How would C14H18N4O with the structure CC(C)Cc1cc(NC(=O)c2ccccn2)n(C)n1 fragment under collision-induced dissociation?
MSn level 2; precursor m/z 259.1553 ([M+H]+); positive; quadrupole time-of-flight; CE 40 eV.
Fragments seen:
78.035	24 "C5H4N+"
80.051	27 "C5H6N+"
106.030	2 "C6H4NO+"
122.036	3 "C5H4N3O+"
124.051	42 "C5H6N3O+"
136.051	2 "C6H6N3O+"
137.059	14 "C6H7N3O+"
180.114	100 "C9H14N3O+"
Collision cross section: 164.2
